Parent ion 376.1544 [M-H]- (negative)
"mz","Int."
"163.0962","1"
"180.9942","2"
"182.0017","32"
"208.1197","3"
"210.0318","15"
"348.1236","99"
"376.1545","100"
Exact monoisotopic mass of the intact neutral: 377.1619. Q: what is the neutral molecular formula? C18H24ClN5O2. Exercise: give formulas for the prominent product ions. 348.1236 C16H19ClN5O2-, 210.0318 C10H9ClNO2-, 182.0017 C8H5ClNO2-. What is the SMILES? CCOc1cc(Cl)ccc1CNC(=O)N1CCC(c2nncn2C)CC1. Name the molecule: N-[(4-chloro-2-ethoxyphenyl)methyl]-4-(4-methyl-4H-1,2,4-triazol-3-yl)piperidine-1-carboxamide. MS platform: Bruker timsTOF Pro 2. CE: 20 eV. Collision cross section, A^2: 185.5.
